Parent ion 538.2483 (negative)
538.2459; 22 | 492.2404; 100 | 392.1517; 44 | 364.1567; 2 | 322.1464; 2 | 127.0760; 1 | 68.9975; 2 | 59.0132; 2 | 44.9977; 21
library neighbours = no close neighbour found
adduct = [M+HCOO]-
formula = C26H39NO6S
precursor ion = C27H40NO8S-
neutral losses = CH2O2 (formic acid from the adduct) to 492.2404
smiles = CC(=Cc1csc(C)n1)C1CC2OC2CCCC(C)C(O)C(C)C(=O)C(C)(C)C(O)CC(=O)O1
name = Epothilone A
main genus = Sorangium
instrument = Orbitrap ID-X
collision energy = NCE 15
